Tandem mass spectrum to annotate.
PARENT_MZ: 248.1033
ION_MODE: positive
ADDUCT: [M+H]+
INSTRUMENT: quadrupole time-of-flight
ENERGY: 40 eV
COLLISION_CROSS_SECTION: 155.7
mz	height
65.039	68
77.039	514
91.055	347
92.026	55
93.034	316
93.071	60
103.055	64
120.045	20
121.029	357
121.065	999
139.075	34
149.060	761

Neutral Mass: 247.0957
Precursor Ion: C12H14N3O3+
Fragments: 149.060 C9H9O2+, 121.065 C8H9O+, 77.039 C6H5+
Diagnostic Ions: 77.039 = phenyl
Formula: C12H13N3O3
Rdbe: 8
Groups: amide, benzene ring
Smiles: CCOc1cccc(C(=O)Nc2nonc2C)c1
